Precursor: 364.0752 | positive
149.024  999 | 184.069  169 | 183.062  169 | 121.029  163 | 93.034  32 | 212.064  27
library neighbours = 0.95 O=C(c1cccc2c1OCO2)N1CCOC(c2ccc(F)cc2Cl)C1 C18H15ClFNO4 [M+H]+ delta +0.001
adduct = [M+H]+
formula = C18H15ClFNO4
precursor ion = C18H16ClFNO4+
smiles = O=C(c1cccc2c1OCO2)N1CCOC(c2ccc(F)c(Cl)c2)C1
instrument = Bruker timsTOF Pro 2
collision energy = 60 eV
ccs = 180.8
